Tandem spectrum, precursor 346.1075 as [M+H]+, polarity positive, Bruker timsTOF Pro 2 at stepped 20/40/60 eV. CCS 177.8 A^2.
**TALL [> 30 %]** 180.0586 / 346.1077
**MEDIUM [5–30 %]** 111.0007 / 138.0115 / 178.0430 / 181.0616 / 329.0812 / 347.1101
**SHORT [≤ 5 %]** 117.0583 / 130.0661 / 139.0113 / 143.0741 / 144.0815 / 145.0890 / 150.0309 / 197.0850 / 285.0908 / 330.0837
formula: C16H16ClN5O2
rdbe: 11
smiles: NC(=O)c1nccnc1C(=O)NC1CCN(c2ccc(Cl)cc2)C1
